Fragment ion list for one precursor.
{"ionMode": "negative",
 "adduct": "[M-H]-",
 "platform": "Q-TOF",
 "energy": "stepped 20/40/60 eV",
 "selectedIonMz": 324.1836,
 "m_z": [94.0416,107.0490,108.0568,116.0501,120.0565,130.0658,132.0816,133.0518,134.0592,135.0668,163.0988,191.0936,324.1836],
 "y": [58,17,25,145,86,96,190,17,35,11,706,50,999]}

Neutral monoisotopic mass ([M-H]-): 324.1836 + 1.0073 = 325.1909 Da
Candidates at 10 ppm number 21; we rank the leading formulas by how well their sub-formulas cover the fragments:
C15H24FN5O2 -1.6 ppm, 100%
C18H23N5O +1.9 ppm, 100%
C15H27N5OS -8.5 ppm, 100%
Parsimony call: C18H23N5O (+1.9 ppm, RDBE 10) beats C15H24FN5O2, which covers the fragments equally but needs more heteroatom kinds.
Main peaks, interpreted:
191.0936 C9H11N4O-, loss of C9H11N
163.0988 C8H11N4-, loss of C10H11NO
134.0592 C8H8NO-, loss of C10H14N4
132.0816 C9H10N-, loss of C9H12N4O
130.0658 C9H8N-, loss of C9H14N4O
120.0565 C6H6N3-, loss of C12H16N2O
116.0501 C8H6N-, loss of C10H16N4O
94.0416 C4H4N3-, loss of C14H18N2O
Substructures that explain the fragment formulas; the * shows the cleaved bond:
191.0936 *C(=O)CN1CCC(c2nnc[nH]2)CC1
163.0988 *CN1CCC(c2nnc[nH]2)CC1
132.0816 *N1c2ccccc2CC1C
130.0658 *N1c2ccccc2CC1C
Spectrum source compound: CC1Cc2ccccc2N1C(=O)CN1CCC(c2nnc[nH]2)CC1, C18H23N5O.
